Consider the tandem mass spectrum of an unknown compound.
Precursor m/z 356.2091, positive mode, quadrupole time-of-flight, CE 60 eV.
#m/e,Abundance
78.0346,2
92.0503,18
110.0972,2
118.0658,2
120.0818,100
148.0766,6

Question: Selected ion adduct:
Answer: [M+H]+
Question: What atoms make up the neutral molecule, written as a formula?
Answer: C19H25N5O2
Question: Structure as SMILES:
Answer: Cn1c(C2C(C3CC3)CCN2C(=O)CCCc2ccccn2)n[nH]c1=O
